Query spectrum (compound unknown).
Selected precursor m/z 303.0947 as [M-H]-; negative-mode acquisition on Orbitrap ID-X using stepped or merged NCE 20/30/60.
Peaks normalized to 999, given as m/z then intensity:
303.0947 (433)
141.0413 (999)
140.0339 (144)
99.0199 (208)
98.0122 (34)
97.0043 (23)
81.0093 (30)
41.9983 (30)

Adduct [M-H]- -> M = 303.0947 + 1.0073 = 304.1020 Da
28 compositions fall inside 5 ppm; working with C10H16N4O7 (+0.3 ppm; RDBE 5).
Explaining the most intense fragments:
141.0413 C4H5N4O2-, loss of an anhydrohexose (C6H10O5)
140.0339 C4H4N4O2-, loss of C6H11O5
Substructures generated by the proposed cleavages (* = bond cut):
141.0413 *Oc1c(N)[nH]c(N)nc1=O
140.0339 *Oc1c(N)[nH]c(N)nc1=O
Confirmed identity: Vicine, C10H16N4O7, Nc1nc(=O)c(OC2OC(CO)C(O)C(O)C2O)c(N)[nH]1
Likely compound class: Organic oxygen compounds > Organooxygen compounds
